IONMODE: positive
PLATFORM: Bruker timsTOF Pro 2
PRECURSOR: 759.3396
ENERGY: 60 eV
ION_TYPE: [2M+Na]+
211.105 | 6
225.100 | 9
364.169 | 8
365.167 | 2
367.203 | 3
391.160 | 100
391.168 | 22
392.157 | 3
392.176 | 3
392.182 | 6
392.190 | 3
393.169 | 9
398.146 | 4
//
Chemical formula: C21H24N2O4. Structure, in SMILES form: COc1cccc(C(=O)NCc2ccc(C(=O)N3CCCC3)cc2)c1OC.
